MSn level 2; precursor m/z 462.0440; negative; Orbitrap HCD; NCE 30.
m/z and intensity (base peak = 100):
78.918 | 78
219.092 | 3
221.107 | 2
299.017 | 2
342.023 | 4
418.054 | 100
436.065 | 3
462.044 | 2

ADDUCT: [M-H]-
FORMULA: C23H18BrN3O3
SMILES: Brc1cccc(NC(=O)C(C#N)=Cc2cc(C)n(-c3ccc(C(=O)O)cc3)c2C)c1
